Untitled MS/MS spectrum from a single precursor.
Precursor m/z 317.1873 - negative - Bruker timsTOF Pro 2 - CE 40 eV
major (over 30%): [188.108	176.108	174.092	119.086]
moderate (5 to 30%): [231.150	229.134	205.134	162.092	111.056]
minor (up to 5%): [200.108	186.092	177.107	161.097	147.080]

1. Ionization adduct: [M-H]-
2. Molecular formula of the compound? C18H26N2O3
3. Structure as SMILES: CC(C)c1cccc(C(=O)N2CCN(C(C)CC(=O)O)CC2)c1
